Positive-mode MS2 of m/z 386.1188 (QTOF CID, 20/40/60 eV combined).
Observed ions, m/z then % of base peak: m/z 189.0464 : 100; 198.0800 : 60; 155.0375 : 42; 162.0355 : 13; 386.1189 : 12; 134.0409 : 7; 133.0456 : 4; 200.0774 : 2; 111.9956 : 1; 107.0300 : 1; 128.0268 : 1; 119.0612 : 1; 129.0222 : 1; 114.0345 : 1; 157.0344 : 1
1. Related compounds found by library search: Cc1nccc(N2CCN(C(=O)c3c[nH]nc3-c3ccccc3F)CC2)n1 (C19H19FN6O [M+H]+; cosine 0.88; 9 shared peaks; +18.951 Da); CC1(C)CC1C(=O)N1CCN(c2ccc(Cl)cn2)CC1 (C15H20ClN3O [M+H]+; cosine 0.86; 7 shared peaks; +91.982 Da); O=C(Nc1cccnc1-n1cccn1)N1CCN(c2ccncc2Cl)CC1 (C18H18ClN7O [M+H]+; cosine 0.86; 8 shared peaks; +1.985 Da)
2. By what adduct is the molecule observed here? [M+H]+
3. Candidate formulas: C19H17ClFN5O (+2.5 ppm), C16H20F5NO2S (-5.1 ppm), C11H20F5N3O4S (+5.3 ppm), C15H21FN5O2PS (-5.8 ppm), C20H12FN7O (+7.2 ppm); 134 CHNOPSFCl formulas within 10 ppm
4. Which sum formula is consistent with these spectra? C19H17ClFN5O
5. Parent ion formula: C19H18ClFN5O+
6. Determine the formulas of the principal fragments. 155.0375 C7H8ClN2+
7. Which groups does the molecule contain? amide; benzene ring; pyridine; piperazine; pyrazole; aryl fluoride; aryl chloride
8. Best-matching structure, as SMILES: O=C(c1c[nH]nc1-c1ccccc1F)N1CCN(c2ncccc2Cl)CC1
